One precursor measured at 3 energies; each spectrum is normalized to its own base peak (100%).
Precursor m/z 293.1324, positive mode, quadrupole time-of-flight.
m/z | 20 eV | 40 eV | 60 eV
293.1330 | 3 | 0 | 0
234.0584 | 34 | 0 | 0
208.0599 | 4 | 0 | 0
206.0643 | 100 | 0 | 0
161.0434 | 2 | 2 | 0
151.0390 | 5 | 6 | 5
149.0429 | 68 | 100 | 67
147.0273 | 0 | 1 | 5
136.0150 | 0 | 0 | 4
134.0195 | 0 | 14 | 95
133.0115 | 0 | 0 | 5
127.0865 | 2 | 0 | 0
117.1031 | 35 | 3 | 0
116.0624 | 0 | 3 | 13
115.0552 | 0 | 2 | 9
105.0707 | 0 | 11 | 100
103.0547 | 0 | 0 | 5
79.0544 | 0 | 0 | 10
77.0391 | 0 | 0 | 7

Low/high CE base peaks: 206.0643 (C11H12NOS+) / 105.0707 (C8H9+).
Fragmented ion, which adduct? [M+H]+. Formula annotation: C15H20N2O2S. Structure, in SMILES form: Cc1ccc2c(c1)SC(C(=O)NCC(=O)NC(C)C)C2.
